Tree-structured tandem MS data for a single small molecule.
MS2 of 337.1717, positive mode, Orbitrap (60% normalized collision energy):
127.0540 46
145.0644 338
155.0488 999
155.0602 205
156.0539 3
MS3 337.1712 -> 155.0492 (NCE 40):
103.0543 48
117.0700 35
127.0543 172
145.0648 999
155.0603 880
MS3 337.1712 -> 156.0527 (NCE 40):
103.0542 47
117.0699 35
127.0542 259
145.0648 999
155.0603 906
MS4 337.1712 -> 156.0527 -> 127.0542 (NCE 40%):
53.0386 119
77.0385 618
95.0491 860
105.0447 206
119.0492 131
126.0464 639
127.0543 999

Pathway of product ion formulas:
C21H22FN2O+ -(C10H15FN2)-> C11H7O+
1. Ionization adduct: [M+H]+
2. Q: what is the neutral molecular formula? C21H21FN2O
3. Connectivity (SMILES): CN(C)C(CNC(=O)c1ccc2ccccc2c1)c1ccc(F)cc1
